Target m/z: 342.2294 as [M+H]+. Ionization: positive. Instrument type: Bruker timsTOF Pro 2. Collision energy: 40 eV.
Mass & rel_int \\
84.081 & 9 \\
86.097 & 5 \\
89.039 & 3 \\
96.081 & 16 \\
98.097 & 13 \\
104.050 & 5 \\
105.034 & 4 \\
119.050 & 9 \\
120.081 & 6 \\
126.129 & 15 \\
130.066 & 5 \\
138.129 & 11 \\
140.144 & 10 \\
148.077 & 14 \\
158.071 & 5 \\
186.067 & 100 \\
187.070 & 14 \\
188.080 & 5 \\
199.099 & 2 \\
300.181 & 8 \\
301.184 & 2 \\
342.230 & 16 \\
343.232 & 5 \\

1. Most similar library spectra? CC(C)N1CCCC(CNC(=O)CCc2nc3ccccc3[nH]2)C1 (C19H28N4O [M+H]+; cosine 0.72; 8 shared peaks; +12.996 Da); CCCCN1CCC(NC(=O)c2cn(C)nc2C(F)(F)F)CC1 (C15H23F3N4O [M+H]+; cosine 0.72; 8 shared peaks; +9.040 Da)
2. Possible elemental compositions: C19H27N5O (+1.7 ppm), C15H32FNO6 (+2.2 ppm), C11H31N7O3S (+3.6 ppm), C18H32ClN3O (-3.7 ppm), C16H31N5OS (-8.2 ppm); 18 CHNOPSFCl formulas within 10 ppm
3. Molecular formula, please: C19H27N5O
4. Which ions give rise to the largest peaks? 186.067 C10H8N3O+, 148.077 C9H10NO+, 140.144 C9H18N+, 138.129 C9H16N+, 126.129 C8H16N+, 119.050 C8H7O+, 98.097 C6H12N+, 96.081 C6H10N+
5. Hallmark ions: 84.081 = tetrahydropyridinium (piperidine type)
6. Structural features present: amide, tertiary amine, benzene ring, piperidine
7. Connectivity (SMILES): CC(C)N1CCCC(CNC(=O)c2ccc(Cn3cncn3)cc2)C1
